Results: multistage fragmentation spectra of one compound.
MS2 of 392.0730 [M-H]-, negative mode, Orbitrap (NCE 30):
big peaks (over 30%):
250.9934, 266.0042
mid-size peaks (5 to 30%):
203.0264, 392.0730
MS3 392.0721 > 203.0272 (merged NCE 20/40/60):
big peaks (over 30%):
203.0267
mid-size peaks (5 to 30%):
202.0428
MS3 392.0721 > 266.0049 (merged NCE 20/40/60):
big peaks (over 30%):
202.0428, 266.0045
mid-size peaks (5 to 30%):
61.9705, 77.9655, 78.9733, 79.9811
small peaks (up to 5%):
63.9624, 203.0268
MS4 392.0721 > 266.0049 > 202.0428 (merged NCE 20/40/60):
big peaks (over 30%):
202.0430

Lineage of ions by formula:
C19H19ClNO4S- -(C7H10O2)-> C12H9ClNO2S-
1. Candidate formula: C19H20ClNO4S
2. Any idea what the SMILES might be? O=C(O)C1(NS(=O)(=O)c2ccc(-c3ccc(Cl)cc3)cc2)CCCCC1
